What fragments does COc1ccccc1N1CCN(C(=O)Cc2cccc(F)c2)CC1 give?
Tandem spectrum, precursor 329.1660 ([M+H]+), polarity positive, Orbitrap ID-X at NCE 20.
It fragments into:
strong (>30%): 329.165
medium (5-30%): 193.133 206.098 286.124
weak (<5%): 140.082 190.089
